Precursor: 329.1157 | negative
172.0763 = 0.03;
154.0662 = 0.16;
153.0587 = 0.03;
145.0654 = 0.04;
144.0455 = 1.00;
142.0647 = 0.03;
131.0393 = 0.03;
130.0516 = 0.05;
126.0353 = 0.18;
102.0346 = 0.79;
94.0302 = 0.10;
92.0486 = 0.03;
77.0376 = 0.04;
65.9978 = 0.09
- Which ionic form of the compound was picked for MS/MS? [M-H]-
- Mass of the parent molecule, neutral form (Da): 330.1216
- Chemical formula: C17H18N2O5
- Determine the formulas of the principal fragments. 172.0763 C11H10NO-, 154.0662 C11H8N-, 153.0587 C11H7N-, 144.0455 C9H6NO-, 130.0516 C5H8NO3-, 126.0353 C9H4N-, 94.0302 C5H4NO-, 65.9978 C3NO-
- Best-matching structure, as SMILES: O=C(O)C1COCCN1C(=O)CCc1ncc(-c2ccccc2)o1
- Identity: 4-[3-(5-phenyl-1,3-oxazol-2-yl)propanoyl]morpholine-3-carboxylic acid
- Instrument: Bruker timsTOF Pro 2
- Which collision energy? 60 eV
- Collision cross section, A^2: 180.4
